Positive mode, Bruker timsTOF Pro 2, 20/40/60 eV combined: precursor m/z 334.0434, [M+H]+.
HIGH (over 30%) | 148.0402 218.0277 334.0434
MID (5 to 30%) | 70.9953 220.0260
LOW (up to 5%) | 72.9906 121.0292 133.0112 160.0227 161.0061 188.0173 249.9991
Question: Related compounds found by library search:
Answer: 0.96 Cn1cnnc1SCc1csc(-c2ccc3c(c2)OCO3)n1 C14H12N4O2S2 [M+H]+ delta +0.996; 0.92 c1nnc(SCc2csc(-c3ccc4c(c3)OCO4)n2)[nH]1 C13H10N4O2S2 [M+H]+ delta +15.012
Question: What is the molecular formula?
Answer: C13H11N5O2S2
Question: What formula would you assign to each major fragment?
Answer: 218.0277 C11H8NO2S+
Question: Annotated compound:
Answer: 5-({[2-(1,3-dioxaindan-5-yl)-1,3-thiazol-4-yl]methyl}sulfanyl)-4H-1,2,4-triazol-3-amine
Question: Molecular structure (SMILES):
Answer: Nc1nnc(SCc2csc(-c3ccc4c(c3)OCO4)n2)[nH]1
